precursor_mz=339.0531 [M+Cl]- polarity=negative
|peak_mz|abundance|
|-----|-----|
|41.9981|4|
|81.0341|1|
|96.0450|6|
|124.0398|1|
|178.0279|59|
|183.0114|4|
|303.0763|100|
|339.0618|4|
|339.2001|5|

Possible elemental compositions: C13H12F4N2O2 (+0.7 ppm), C6H12F4N8S (-1.6 ppm), C11H17F4O3P (-4.8 ppm); 34 CHNOPSFCl formulas within 5 ppm. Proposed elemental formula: C13H12F4N2O2. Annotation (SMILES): O=C1CCCC(C(=O)Nc2ccc(F)c(C(F)(F)F)c2)N1. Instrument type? Orbitrap ID-X. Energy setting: NCE 15/20/60 merged.
